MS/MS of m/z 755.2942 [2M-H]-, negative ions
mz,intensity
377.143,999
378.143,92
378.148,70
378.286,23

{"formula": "C18H20F2N4O3", "precursor_ion": "C36H39F4N8O6-", "instrument": "Bruker timsTOF Pro 2", "collision_energy": "20 eV", "ccs": "260.8"}
